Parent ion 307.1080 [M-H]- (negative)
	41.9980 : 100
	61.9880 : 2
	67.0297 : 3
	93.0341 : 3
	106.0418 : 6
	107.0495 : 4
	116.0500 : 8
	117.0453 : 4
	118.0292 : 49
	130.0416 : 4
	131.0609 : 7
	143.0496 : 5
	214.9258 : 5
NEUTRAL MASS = 308.1161
CANDIDATE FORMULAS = C6H16F4N8S (-0.6 ppm), C16H18F2N2S (-1.9 ppm), C18H16N2O3 (-2.6 ppm), C18H19ClF2 (+3.1 ppm), C11H21FN4OS2 (+3.9 ppm); 22 CHNOPSFCl formulas within 5 ppm
FORMULA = C18H16N2O3
FRAGMENTS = 143.0496 C10H7O-, 131.0609 C8H7N2-, 118.0292 C7H4NO-, 117.0453 C7H5N2-, 116.0500 C8H6N-, 107.0495 C7H7O-, 106.0418 C7H6O-, 41.9980 CNO-
SMILES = C#CCOc1ccccc1C=NNC(=O)C(O)c1ccccc1
INSTRUMENT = Orbitrap ID-X
COLLISION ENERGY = 60% (normalized)
